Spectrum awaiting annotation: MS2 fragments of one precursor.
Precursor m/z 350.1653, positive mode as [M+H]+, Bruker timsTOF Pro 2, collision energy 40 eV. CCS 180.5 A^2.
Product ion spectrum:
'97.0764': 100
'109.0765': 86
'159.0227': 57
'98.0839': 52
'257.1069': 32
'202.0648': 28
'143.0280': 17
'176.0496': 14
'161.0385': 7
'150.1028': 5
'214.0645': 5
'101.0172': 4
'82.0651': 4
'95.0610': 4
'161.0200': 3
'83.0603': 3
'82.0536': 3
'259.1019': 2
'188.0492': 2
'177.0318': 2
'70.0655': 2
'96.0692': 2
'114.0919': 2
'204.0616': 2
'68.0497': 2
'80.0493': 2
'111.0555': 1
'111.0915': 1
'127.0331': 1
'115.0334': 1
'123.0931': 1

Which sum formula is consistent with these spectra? C16H23N5O2S. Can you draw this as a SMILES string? Cc1nc(S(=O)(=O)N2CCN(CCc3ccncc3)CC2)cn1C.
